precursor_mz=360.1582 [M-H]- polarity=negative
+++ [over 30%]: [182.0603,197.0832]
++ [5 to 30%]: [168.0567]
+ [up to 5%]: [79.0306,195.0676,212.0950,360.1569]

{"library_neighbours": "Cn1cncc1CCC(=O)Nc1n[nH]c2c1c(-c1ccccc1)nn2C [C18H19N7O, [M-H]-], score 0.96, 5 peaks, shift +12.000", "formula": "C19H19N7O", "fragments": "197.0832 C11H9N4-; 195.0676 C11H7N4-; 168.0567 C10H6N3-", "groups": "amide, benzene ring, imidazole, pyrazole", "smiles": "Cn1cncc1C1CC1C(=O)Nc1n[nH]c2c1c(-c1ccccc1)nn2C", "instrument": "Bruker timsTOF Pro 2", "collision_energy": "40 eV", "ccs": "197.2"}
